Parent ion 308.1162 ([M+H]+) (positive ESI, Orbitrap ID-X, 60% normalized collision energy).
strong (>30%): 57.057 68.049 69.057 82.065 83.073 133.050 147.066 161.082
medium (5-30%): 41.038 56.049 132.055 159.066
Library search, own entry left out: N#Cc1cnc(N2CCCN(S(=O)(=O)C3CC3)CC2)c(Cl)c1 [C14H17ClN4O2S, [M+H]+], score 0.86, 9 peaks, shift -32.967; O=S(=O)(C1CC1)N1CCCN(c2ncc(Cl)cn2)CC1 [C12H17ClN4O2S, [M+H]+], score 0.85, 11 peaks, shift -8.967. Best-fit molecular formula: C13H17N5O2S. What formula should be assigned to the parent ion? C13H18N5O2S+. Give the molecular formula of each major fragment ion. 147.066 C7H7N4+; 83.073 C5H9N+; 82.065 C5H8N+. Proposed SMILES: N#Cc1nccnc1N1CCCN(S(=O)(=O)C2CC2)CC1.
